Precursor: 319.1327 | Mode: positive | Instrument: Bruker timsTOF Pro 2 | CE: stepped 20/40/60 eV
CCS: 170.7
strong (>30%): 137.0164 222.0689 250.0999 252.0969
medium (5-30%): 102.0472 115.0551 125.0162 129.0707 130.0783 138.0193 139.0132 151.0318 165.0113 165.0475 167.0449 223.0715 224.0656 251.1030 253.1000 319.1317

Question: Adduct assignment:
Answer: [M+H]+
Question: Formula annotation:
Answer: C16H19ClN4O
Question: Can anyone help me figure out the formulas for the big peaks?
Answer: 250.0999 C14H17ClNO+; 222.0689 C12H13ClNO+; 137.0164 C8H6Cl+
Question: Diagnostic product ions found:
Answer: 125.0162 = chlorobenzyl
Question: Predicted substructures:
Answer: amide; benzene ring; aryl chloride
Question: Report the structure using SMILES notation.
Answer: O=C(NCCCn1cncn1)C1(c2cccc(Cl)c2)CCC1
Question: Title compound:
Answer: 1-(3-chlorophenyl)-N-[3-(1H-1,2,4-triazol-1-yl)propyl]cyclobutane-1-carboxamide
